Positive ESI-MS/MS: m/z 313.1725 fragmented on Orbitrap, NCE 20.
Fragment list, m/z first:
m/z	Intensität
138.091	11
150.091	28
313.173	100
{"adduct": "[M+H]+", "formula": "C16H22F2N2O2", "precursor_ion": "C16H23F2N2O2+", "rdbe": "6", "groups": "amide, methoxy, pyridine", "smiles": "COc1nc(C)cc(C)c1CNC(=O)C1CCC(F)(F)CC1"}
